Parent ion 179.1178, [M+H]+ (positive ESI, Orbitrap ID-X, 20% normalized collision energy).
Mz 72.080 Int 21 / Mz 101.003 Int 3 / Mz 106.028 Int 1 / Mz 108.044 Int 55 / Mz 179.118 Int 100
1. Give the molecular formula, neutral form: C10H14N2O
2. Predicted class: Organoheterocyclic compounds > Pyridines and derivatives > Pyridinecarboxylic acids and derivatives
3. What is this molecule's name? Nikethamide
4. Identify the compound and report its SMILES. CCN(CC)C(=O)c1cccnc1
